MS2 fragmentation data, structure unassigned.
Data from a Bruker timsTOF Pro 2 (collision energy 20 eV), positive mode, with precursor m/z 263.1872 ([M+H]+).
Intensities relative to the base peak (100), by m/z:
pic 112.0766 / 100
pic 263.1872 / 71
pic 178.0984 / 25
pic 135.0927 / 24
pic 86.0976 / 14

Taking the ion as [M+H]+, the neutral mass is 263.1872 - 1.0073 = 262.1799 Da.
Mass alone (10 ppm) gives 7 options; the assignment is C14H22N4O, error +2.1 ppm, RDBE 6.
The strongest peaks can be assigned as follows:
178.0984 C9H12N3O+, loss of piperidine (C5H11N)
135.0927 C8H11N2+, loss of C6H12N2O
112.0766 C6H10NO+, loss of C8H13N3
86.0976 C5H12N+, loss of C9H11N3O
Give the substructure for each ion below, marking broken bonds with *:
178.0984 *C(=O)NC1CCc2[nH]nc(C)c2C1
135.0927 *C1CCc2[nH]nc(C)c2C1
112.0766 *C(=O)N1CCCCC1
86.0976 *N1CCCCC1
Formula C14H22N4O - structure Cc1n[nH]c2c1CC(NC(=O)N1CCCCC1)CC2.
